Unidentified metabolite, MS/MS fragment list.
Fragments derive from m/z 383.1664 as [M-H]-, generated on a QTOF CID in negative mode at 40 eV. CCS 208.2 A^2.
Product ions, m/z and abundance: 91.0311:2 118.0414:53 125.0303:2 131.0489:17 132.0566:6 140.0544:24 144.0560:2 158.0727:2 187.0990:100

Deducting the [M-H]- adduct from the precursor gives 383.1664 + 1.0073 = 384.1737 Da.
Filtering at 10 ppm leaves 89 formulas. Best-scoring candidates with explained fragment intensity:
C19H24N6OS +1.2 ppm, 100%
C16H25FN6O2S -1.8 ppm, 100%
C17H29N4O2PS -3.1 ppm, 100%
C16H22F2N6O3 +4.0 ppm, 100%
Both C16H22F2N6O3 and C19H24N6OS rationalize the MS/MS pattern to the same extent, and the correct formula is C19H24N6OS (+1.2 ppm, RDBE 11).
Taking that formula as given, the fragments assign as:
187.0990 C10H11N4-, loss of C9H12N2OS
140.0544 C7H10NS-, loss of C12H13N5O
132.0566 C7H6N3-, loss of C12H17N3OS
118.0414 C6H4N3-, loss of C13H19N3OS
Structural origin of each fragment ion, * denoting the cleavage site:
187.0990 *N1CCN(c2ccc(C#N)cn2)CC1
140.0544 *c1nc(C(C)(C)C)cs1
118.0414 *N(*)c1ccc(C#N)cn1
Our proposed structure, CC(C)(C)c1csc(CNC(=O)N2CCN(c3ccc(C#N)cn3)CC2)n1, matches the formula C19H24N6OS.
